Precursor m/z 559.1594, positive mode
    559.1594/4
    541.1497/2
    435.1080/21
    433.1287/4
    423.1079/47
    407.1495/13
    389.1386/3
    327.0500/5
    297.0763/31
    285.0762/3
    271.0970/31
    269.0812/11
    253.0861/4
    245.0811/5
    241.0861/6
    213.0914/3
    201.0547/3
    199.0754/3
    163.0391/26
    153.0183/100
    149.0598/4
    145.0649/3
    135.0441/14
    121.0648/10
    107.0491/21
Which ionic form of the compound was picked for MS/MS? [M+H]+
neutral_monoisotopic_mass: 558.1526
Which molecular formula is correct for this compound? C31H26O10
Write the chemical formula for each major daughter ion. 435.1080 C24H19O8+, 423.1079 C23H19O8+, 297.0763 C17H13O5+, 271.0970 C16H15O4+, 163.0391 C9H7O3+, 153.0183 C7H5O4+, 135.0441 C8H7O2+, 107.0491 C7H7O+
Hallmark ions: 107.0491 = hydroxybenzyl
Class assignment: Pyranoisoflavonoids
Structure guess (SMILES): COc1ccc(C2Oc3cc(O)cc(O)c3C(=O)C2c2c(O)cc3c(c2O)CC(O)C(c2ccc(O)cc2)O3)cc1
MS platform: Orbitrap ID-X
CE: NCE 15/20/60 merged
